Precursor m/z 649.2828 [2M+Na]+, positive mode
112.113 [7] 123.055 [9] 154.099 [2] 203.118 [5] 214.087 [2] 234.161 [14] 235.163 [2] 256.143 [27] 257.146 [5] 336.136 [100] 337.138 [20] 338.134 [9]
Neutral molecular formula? C14H23N3O3S. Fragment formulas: 336.136 C14H23N3NaO3S+, 256.143 C13H19N3NaO+, 234.161 C13H20N3O+. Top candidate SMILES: c1(C(=O)N(C)C2CCCCC2S(C)(=O)=O)cc(CC)n[nH]1. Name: 3-ethyl-N-(2-methanesulfonylcyclohexyl)-N-methyl-1H-pyrazole-5-carboxamide. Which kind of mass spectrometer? Bruker timsTOF Pro 2. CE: 60 eV. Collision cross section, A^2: 243.7.
